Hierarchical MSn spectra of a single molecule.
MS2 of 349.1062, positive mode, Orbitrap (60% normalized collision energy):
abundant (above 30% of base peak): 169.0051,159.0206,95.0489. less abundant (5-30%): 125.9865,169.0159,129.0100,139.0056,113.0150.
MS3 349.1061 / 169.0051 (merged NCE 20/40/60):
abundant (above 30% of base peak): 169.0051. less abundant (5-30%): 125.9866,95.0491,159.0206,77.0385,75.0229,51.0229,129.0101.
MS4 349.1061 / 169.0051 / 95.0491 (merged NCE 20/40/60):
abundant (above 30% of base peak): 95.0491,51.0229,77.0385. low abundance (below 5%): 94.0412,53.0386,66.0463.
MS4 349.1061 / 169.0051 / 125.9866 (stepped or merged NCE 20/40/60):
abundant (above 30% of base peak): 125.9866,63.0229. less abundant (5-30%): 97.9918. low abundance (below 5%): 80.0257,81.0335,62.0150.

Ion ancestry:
C16H18ClN4O3+, minus C8H12N4O gives C8H6ClO2+, minus C2H3O gives C6H3ClO+
Adduct	[M+H]+
Formula	C16H17ClN4O3
Smiles	O(C)c1cc(C(=O)NC2CCN(c3cc(=O)[nH]cn3)C2)ccc1Cl
